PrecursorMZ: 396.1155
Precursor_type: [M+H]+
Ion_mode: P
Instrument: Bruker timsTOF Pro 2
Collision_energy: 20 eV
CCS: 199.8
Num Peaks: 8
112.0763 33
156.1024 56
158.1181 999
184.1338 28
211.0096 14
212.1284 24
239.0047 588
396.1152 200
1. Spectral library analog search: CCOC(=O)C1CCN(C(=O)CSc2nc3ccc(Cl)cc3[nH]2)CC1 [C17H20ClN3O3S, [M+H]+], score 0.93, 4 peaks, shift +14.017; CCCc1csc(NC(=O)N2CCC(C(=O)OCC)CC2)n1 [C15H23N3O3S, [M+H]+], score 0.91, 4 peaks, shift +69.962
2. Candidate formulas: C12H17F3N7O3P (-0.1 ppm), C13H25ClF2NO6P (+1.6 ppm), C18H22ClN3O3S (+3.0 ppm); 164 CHNOPSFCl formulas within 10 ppm
3. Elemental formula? C18H22ClN3O3S
4. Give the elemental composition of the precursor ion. C18H23ClN3O3S+
5. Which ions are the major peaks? 239.0047 C10H8ClN2OS+; 158.1181 C8H16NO2+; 156.1024 C8H14NO2+; 112.0763 C6H10NO+
6. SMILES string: CCOC(=O)C1CCN(C(=O)C(C)Sc2nc3ccc(Cl)cc3[nH]2)CC1
7. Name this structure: ethyl 1-{2-[(6-chloro-1H-1,3-benzodiazol-2-yl)sulfanyl]propanoyl}piperidine-4-carboxylate
